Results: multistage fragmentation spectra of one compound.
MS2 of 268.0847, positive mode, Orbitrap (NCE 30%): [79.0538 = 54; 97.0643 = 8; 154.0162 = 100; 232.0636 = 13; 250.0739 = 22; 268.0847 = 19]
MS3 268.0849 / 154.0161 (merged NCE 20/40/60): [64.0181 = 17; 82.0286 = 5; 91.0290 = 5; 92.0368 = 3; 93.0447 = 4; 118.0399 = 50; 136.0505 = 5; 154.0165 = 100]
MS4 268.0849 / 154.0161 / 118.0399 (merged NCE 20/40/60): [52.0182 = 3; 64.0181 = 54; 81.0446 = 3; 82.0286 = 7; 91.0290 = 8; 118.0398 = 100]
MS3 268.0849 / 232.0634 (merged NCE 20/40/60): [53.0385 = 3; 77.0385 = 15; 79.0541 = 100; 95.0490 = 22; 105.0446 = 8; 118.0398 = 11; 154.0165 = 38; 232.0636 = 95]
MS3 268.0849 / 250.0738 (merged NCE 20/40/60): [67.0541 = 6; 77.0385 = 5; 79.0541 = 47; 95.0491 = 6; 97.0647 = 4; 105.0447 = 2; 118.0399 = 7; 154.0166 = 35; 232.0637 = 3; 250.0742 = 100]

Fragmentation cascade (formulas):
C12H15ClN3O2+, minus C6H10O2 gives C6H5ClN3+, minus ClH gives C6H4N3+
C12H15ClN3O2+, minus H4O2 gives C12H11ClN3+
C12H15ClN3O2+, minus H2O gives C12H13ClN3O+
{"adduct": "[M+H]+", "formula": "C12H14ClN3O2", "smiles": "OCC1CC(n2ccc3c(Cl)ncnc32)CC1O"}
